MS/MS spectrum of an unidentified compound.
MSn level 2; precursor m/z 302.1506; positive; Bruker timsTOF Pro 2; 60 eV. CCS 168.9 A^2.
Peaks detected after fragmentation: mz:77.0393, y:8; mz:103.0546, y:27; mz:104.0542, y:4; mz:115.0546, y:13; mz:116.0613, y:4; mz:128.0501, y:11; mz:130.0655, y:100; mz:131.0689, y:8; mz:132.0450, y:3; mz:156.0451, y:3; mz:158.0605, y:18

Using [M+H]+, the arithmetic 302.1506 - 1.0073 gives 301.1433 Da for M.
There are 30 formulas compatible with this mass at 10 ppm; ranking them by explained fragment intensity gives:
C16H19N3O3 +2.3 ppm, 89%
C9H16FN9O2 +7.4 ppm, 83%
C14H16FN7 -6.0 ppm, 76%
The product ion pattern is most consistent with C16H19N3O3 (mass error +2.3 ppm, RDBE 9).
Here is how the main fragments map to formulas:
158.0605 C10H8NO+, loss of C6H12N2O2
156.0451 C10H6NO+, loss of C6H14N2O2
130.0655 C9H8N+, loss of C7H12N2O3
128.0501 C9H6N+, loss of C7H14N2O3
77.0393 C6H5+, loss of C10H15N3O3; phenyl
Bond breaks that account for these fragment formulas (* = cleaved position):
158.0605 *Cc1cc2ccccc2[nH]c1=O
156.0451 *Cc1cc2ccccc2[nH]c1=O
Record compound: 3-hydroxy-1-[(2-oxo-1,2-dihydroquinolin-3-yl)methyl]piperidine-3-carboxamide [C16H19N3O3] C1CCC(O)(C(N)=O)CN1Cc1cc2ccccc2[nH]c1=O
